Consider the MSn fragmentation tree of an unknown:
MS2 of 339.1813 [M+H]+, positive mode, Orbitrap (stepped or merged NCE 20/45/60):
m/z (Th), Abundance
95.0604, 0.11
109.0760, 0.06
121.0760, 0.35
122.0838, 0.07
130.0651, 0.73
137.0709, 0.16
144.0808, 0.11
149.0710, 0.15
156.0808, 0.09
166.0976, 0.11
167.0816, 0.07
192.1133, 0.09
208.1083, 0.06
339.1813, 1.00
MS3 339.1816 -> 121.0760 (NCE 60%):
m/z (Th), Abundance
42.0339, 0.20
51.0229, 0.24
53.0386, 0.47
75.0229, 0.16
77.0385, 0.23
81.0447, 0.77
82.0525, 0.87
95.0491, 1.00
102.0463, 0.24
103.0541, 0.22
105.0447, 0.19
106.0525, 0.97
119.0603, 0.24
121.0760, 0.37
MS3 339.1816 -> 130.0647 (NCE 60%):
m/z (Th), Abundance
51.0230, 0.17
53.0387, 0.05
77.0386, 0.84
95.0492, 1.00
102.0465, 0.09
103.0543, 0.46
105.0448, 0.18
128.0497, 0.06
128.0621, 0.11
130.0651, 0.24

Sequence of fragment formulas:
C19H23N4O2+ -(C12H14N2O2)-> C7H9N2+
C19H23N4O2+ -(C10H15N3O2)-> C9H8N+
formula	C19H22N4O2
smiles	n12ccnc1CCC(C(=O)NC(CO)Cc1c[nH]c3ccccc13)C2
